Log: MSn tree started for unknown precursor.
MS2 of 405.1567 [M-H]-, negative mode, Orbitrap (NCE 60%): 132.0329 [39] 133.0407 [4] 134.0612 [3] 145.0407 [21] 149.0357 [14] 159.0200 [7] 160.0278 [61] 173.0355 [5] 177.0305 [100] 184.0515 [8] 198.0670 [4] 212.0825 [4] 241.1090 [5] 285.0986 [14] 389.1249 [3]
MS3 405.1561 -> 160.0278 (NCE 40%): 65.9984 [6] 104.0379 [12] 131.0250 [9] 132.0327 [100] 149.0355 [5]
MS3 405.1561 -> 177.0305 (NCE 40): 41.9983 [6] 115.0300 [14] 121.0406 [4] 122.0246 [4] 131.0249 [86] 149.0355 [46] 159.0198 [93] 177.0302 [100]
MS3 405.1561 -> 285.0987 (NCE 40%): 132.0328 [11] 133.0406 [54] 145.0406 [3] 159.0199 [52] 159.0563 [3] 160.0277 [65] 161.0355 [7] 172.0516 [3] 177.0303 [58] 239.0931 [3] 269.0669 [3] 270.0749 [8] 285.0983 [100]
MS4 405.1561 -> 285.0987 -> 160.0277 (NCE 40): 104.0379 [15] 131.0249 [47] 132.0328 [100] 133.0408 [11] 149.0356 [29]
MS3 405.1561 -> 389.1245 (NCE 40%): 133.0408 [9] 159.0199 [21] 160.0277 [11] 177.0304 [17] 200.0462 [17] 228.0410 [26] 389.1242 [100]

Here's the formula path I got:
C22H21N4O4- -(C14H17N2O2)-> C8H4N2O2-
C22H21N4O4- -(C8H8O)-> C14H13N4O3- -(C6H9N2O)-> C8H4N2O2-
C22H21N4O4- -(CH4)-> C21H17N4O4-
Formula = C22H22N4O4
Smiles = COc1ccnc2[nH]cc(C(=O)C(=O)N3CCN(C(=O)c4ccccc4)CC3C)c12
